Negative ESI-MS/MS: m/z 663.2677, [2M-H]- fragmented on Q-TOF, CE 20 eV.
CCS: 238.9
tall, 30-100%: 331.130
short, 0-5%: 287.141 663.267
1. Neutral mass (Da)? 332.1372
2. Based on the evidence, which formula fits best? C17H20N2O5
3. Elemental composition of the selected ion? C34H39N4O10-
4. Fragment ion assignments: 331.130 C17H19N2O5-
5. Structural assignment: O=C1Cc2cc(CCCC(=O)N3CCOCC3C(=O)O)ccc2N1
